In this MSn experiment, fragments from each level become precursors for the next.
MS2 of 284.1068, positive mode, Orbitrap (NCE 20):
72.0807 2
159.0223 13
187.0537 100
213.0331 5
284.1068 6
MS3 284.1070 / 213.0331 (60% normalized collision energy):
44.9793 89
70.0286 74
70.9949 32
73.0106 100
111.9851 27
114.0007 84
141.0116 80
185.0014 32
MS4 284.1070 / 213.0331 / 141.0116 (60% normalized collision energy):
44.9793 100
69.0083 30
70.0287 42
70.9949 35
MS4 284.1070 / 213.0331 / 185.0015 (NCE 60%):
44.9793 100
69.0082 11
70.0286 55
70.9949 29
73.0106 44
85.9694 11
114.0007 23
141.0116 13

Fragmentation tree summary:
C12H18N3O3S+, minus C4H9N gives C8H9N2O3S+, minus C3H4O2 gives C5H5N2OS+
C12H18N3O3S+, minus C4H9N gives C8H9N2O3S+, minus C2H4 gives C6H5N2O3S+
1. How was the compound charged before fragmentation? [M+H]+
2. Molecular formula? C12H17N3O3S
3. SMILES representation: n1c(NC(=O)NCC2CC2)sc(C(=O)OCC)c1C
